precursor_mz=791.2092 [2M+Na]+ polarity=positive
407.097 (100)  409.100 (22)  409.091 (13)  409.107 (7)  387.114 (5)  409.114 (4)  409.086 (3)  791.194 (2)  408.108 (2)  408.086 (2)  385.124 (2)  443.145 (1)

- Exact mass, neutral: 384.1088
- Based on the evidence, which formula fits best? C17H21ClN2O6
- Hydrogen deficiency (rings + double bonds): 8
- MS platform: Bruker timsTOF Pro 2
- Collision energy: 20 eV
- CCS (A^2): 257.8
